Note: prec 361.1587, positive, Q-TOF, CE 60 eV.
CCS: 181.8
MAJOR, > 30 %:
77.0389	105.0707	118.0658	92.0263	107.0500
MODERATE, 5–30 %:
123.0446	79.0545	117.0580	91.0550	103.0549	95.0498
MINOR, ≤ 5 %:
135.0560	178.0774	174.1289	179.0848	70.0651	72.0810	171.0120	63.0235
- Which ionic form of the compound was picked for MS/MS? [M+H]+
- Molecular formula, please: C19H24N2O3S
- Are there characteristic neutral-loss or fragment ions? 91.0550 = benzyl/tropylium; 77.0389 = phenyl; 70.0651 = pyrrolinium (proline/pyrrolidine immonium)
- Compound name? 4-methoxy-N-({2-[(pyrrolidin-1-yl)methyl]phenyl}methyl)benzene-1-sulfonamide
- Can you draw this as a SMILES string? COc1ccc(S(=O)(=O)NCc2ccccc2CN2CCCC2)cc1
